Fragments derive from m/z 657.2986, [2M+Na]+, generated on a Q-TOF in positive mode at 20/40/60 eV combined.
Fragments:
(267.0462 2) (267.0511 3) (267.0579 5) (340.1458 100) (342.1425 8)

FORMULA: C17H23N3OS
PRECURSOR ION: C34H46N6NaO2S2+
FRAGMENTS: 340.1458 C17H23N3NaOS+, 267.0579 C15H11N2OS+
SMILES: c1(C)sc(CCNC(=O)N(CC)CC)nc1-c1ccccc1
